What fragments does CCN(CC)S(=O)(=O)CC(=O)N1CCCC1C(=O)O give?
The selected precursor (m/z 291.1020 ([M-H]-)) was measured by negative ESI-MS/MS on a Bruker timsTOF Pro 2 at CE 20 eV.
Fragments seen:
low (below 5%) | 103.957 [C2O3S-]	154.051 [C7H8NO3-]
mid (5-30%) | 114.056 [C5H8NO2-]	138.056 [C7H8NO2-]	218.012 [C7H8NO5S-]
high (above 30% of base peak) | 176.039 [C6H10NO3S-]
